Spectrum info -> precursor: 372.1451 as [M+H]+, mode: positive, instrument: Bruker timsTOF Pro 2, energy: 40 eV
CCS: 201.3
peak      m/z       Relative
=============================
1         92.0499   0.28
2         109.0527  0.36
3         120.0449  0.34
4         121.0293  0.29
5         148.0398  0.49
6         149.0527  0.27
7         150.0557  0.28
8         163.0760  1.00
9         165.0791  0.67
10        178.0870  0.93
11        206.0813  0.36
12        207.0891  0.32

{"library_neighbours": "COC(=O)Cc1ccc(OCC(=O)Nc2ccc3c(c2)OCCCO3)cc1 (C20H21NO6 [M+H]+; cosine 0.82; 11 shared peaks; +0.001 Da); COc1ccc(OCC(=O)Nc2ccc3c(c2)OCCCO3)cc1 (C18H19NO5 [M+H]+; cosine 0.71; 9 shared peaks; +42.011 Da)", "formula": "C20H21NO6", "smiles": "O1CCCOc2ccc(NC(=O)COc3ccc(C(=O)OCC)cc3)cc21"}
